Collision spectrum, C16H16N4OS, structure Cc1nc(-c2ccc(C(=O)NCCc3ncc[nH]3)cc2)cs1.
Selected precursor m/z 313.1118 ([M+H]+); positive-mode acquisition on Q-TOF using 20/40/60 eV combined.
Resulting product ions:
202.033 100 C11H8NOS+
174.037 70 C10H8NS+
313.112 43 C16H17N4OS+
95.061 35 C5H7N2+
89.039 18 C7H5+
133.011 14
295.102 8 C16H15N4S+
173.030 5 C10H7NS+
159.014 4 C9H5NS+
130.065 2 C9H8N+
